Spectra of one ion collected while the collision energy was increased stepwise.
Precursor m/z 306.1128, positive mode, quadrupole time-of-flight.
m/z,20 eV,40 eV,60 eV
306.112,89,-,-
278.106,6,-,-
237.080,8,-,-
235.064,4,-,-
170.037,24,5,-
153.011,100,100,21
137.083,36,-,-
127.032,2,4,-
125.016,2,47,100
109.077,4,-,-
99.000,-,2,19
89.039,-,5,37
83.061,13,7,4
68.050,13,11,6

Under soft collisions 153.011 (C8H6ClO+) leads; under hard collisions 125.016 (C7H6Cl+) leads.
adduct	[M+H]+
fragments	170.037 C8H9ClNO+; 153.011 C8H6ClO+; 137.083 C6H9N4+; 125.016 C7H6Cl+; 89.039 C7H5+; 83.061 C4H7N2+; 68.050 C4H6N+
formula	C14H16ClN5O
name	2-chloro-3-methyl-N-[(3R,4S)-4-(1H-1,2,3-triazol-1-yl)pyrrolidin-3-yl]benzamide
smiles	Cc1cccc(C(=O)NC2CNCC2n2ccnn2)c1Cl
